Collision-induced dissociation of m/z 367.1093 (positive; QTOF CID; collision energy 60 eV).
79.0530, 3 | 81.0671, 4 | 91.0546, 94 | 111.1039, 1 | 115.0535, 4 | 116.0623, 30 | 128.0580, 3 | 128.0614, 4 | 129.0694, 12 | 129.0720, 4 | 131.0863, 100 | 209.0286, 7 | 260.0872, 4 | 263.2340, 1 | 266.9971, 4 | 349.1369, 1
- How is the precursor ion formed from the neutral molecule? [M+Na]+
- If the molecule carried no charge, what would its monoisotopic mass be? 344.1195
- Which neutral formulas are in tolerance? C18H20N2O3S (+1.8 ppm), C16H22F2N2S2 (+2.4 ppm), C23H17FO2 (-3.4 ppm), C10H16F4N6O3 (-5.6 ppm); 80 CHNOPSFCl formulas within 10 ppm
- Write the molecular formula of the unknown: C18H20N2O3S
- Which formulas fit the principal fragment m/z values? 131.0863 C10H11+; 116.0623 C9H8+; 91.0546 C7H7+
- Which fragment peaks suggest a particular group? 91.0546 = benzyl/tropylium
- RDBE: 10
- Candidate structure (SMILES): CS(=O)(=O)Nc1ccccc1C(=O)NC1CCCc2ccccc21
- Any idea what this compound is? 2-methanesulfonamido-N-(1,2,3,4-tetrahydronaphthalen-1-yl)benzamide
